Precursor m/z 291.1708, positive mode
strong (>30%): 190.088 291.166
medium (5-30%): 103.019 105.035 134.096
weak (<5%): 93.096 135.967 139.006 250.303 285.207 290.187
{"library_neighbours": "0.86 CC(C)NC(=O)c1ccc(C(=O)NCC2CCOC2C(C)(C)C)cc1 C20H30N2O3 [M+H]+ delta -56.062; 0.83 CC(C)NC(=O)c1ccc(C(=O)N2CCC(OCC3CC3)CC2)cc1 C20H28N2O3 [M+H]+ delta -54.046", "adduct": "[M+H]+", "candidate_formulas": "C16H22N2O3 (+1.7 ppm), C14H24F2N2S (+2.4 ppm), C14H27O4P (-4.0 ppm), C15H27ClO3 (-4.6 ppm), C10H23N6O2P (+5.2 ppm); 14 CHNOPSFCl formulas within 10 ppm", "formula": "C16H22N2O3", "fragments": "190.088 C11H12NO2+, 134.096 C9H12N+, 105.035 C7H5O+, 103.019 C7H3O+", "groups": "amide; alcohol; benzene ring; pyrrolidine", "smiles": "CC(C)NC(=O)c1ccc(C(=O)N2CCCC2CO)cc1", "instrument": "Bruker timsTOF Pro 2", "collision_energy": "20/40/60 eV combined", "ccs": "237.7"}
